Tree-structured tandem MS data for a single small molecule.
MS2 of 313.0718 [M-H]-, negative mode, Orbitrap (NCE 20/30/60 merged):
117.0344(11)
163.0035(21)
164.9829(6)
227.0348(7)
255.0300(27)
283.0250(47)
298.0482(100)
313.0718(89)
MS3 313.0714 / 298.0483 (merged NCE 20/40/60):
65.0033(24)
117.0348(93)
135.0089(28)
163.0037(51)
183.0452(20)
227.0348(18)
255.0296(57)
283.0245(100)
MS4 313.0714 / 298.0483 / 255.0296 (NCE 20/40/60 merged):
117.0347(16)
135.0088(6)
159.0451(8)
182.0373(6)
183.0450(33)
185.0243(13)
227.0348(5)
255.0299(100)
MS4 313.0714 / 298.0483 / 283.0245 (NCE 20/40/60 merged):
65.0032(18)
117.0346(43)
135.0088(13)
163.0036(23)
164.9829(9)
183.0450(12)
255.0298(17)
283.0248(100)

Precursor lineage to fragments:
C17H13O6-, minus CH3 gives C16H10O6-, minus C2H3O gives C14H7O5-
C17H13O6-, minus CH3 gives C16H10O6-, minus CH3 gives C15H7O6-
Q: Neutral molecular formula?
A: C17H14O6
Q: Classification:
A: Phenylpropanoids and polyketides / Flavonoids
Q: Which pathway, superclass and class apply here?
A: Shikimates and Phenylpropanoids > Flavonoids
Q: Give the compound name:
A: Pectolinarigenin
Q: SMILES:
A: COc1ccc(-c2cc(=O)c3c(O)c(OC)c(O)cc3o2)cc1
